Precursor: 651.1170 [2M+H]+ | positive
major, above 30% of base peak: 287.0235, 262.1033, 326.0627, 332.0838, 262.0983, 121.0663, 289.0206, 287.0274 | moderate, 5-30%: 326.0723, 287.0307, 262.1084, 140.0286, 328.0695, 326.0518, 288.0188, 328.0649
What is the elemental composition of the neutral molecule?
C13H15N3O3S2
Which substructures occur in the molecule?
sulfone; methoxy; benzene ring
Top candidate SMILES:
C=CCNc1nnc(S(=O)(=O)Cc2cccc(OC)c2)s1
Instrument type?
Bruker timsTOF Pro 2
CE:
40 eV
Collision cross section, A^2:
237.0
